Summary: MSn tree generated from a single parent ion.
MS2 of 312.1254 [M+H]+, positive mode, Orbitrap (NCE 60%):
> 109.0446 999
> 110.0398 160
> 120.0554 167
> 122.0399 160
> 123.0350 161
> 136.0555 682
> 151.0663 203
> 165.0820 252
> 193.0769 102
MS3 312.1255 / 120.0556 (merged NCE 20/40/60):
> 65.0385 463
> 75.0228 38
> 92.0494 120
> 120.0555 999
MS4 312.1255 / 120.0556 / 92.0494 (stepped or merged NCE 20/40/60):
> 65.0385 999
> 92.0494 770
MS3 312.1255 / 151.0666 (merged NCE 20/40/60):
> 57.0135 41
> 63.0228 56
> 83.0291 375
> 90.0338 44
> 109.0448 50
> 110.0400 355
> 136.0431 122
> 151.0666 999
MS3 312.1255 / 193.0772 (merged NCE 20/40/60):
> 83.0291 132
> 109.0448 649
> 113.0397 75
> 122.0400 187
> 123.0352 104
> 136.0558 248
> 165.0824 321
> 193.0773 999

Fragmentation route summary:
C16H15FN5O+, minus C10H9FN2O gives C6H6N3+, minus N2 gives C6H6N+
C16H15FN5O+, minus C8H7N3O gives C8H8FN2+
C16H15FN5O+, minus C6H5N3 gives C10H10FN2O+
1. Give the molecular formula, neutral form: C16H14FN5O
2. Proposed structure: CC(=NNC(=O)Cn1nc2ccccc2n1)c1ccc(F)cc1
